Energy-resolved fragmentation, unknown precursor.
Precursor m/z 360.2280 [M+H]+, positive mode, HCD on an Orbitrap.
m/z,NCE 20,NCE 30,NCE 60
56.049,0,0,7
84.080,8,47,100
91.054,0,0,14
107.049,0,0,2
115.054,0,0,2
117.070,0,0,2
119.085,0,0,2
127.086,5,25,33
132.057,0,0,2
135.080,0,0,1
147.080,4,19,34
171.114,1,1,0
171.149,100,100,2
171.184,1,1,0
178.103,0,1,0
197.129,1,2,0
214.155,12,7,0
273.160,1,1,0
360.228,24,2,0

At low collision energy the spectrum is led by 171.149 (C9H19N2O+); at high energy, 84.080 (C5H10N+) takes over.
Q: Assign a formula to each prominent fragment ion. 214.155 C10H20N3O2+; 171.149 C9H19N2O+; 147.080 C10H11O+; 127.086 C6H11N2O+; 91.054 C7H7+; 84.080 C5H10N+. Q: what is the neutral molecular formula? C20H29N3O3. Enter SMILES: COc1cccc2c1CCC2NC(=O)N1CCCC1CN1CCOCC1.
